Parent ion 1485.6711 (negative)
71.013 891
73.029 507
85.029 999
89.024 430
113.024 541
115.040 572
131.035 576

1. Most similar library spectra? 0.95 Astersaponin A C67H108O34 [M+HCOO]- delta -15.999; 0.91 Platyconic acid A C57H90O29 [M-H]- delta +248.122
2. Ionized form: [M+HCOO]-
3. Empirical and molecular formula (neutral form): C67H108O33
4. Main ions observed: 131.035 C5H7O4-; 115.040 C5H7O3-; 113.024 C5H5O3-; 89.024 C3H5O3-; 85.029 C4H5O2-; 73.029 C3H5O2-; 71.013 C3H3O2-
5. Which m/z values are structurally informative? 113.024 = hexuronic-acid or hexose ring fragment
6. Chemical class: Terpene glycosides
7. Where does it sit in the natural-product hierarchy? Terpenoids > Triterpenoids
8. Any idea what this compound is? Astersaponin B
9. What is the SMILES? CC1OC(OC2C(OC(=O)C34CCC(C)(C)CC3C3=CCC5C6(C)CCC(OC7OC(COC8OCC(O)C(O)C8O)C(O)C(O)C7O)C(C)(C)C6CCC5(C)C3(C)CC4O)OCC(O)C2O)C(O)C(OC2OCC(O)(CO)C2O)C1OC1OCC(O)C(OC2OCC(O)C(O)C2O)C1O
10. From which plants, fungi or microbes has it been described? Aster tataricus
11. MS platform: Orbitrap ID-X
12. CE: NCE 60
